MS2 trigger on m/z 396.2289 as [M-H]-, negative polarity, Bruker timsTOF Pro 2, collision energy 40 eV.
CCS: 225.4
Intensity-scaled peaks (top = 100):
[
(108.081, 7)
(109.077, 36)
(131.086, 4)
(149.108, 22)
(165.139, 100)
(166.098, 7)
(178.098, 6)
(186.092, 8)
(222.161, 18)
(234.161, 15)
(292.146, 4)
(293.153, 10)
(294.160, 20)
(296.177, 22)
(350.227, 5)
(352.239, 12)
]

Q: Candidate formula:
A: C23H31N3O3
Q: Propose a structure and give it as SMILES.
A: CC(C)c1cc(C(=O)N2CCC(C(=O)O)(c3ccccc3)CC2)nn1C(C)(C)C
